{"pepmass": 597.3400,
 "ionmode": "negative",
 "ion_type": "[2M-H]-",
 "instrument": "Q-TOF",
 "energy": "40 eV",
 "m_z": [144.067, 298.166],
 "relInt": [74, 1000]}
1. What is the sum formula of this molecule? C15H25NO5
2. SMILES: COC1CCCC(CC(=O)N2CC(C)OC(C(=O)O)C2)C1
